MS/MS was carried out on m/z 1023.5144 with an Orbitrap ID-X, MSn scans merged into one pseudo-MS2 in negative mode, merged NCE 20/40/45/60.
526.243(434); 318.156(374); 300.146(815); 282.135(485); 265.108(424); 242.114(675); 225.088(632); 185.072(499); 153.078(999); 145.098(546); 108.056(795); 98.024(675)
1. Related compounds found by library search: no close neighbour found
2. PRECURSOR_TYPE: [M-H]-
3. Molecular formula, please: C50H68N14O10
4. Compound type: Amino acids, peptides, and analogues
5. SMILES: CCCCC(NC(C)=O)C(=O)NC1CC(=O)NCCCCC(C(=O)O)NC(=O)C(Cc2c[nH]c3ccccc23)NC(=O)C(CCCN=C(N)N)NC(=O)C(Cc2ccccc2)NC(=O)C(Cc2cnc[nH]2)NC1=O
6. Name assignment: Bremelanotide
